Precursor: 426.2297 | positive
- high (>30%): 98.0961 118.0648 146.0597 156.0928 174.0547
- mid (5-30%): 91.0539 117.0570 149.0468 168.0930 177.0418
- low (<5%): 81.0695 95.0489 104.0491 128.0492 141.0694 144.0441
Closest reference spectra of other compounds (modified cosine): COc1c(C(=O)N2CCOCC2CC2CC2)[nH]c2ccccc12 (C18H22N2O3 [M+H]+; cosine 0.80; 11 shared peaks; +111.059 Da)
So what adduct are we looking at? [M+H]+
Candidate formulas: C16H36N5O4PS (-0.3 ppm), C23H36FNOS2 (+0.4 ppm), C23H28FN5O2 (-0.7 ppm), C15H32FN7O4S (+0.9 ppm), C11H31F3N9O3P (-3.6 ppm); 38 CHNOPSFCl formulas within 5 ppm
Assigned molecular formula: C23H28FN5O2
Deduce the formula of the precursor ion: C23H29FN5O2+
What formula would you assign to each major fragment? 174.0547 C10H8NO2+; 168.0930 C8H11FN3+; 156.0928 C7H11FN3+; 146.0597 C9H8NO+; 128.0492 C9H6N+; 118.0648 C8H8N+; 104.0491 C7H6N+; 98.0961 C6H12N+
Output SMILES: CCc1ncnc(N(C)CC2CCN(C(=O)c3[nH]c4ccccc4c3OC)CC2)c1F
Instrument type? Orbitrap ID-X
Which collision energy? 60% (normalized)
